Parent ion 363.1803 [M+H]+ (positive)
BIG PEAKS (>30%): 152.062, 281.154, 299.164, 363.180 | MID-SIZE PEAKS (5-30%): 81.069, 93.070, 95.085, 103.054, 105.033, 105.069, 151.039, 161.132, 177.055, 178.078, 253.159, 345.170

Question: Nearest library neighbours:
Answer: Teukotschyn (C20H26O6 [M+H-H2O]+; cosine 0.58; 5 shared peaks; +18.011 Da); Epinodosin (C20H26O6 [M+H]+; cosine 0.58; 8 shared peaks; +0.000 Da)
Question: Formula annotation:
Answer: C20H26O6
Question: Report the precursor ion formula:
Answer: C20H27O6+
Question: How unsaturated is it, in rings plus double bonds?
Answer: 8
Question: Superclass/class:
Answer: Lipids and lipid-like molecules / Prenol lipids
Question: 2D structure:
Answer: C=C1C(=O)C23C(=O)OC4CCC(C)(C)C5C(O)OCC45C2CCC1C3O
Question: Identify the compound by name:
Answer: Enmein, 13-deoxy-19-hydroxy-, (19R)-
Question: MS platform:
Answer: Orbitrap ID-X, MSn scans merged into one pseudo-MS2
Question: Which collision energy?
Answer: stepped or merged NCE 20/30/40/60
